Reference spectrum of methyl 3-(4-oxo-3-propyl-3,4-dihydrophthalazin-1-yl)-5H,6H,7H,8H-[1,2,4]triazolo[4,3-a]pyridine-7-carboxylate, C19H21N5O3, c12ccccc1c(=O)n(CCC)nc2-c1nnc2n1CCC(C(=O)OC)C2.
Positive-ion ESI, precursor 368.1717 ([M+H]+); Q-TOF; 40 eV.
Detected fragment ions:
#,ProductMz,relative abundance [%],annotation
1,198.068,3,
2,238.098,3,
3,266.104,51,C14H12N5O+
4,269.119,2,
5,297.111,2,
6,308.151,35,C17H18N5O+
7,326.126,37,C16H16N5O3+
8,368.172,100,C19H22N5O3+
CCS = 189.2
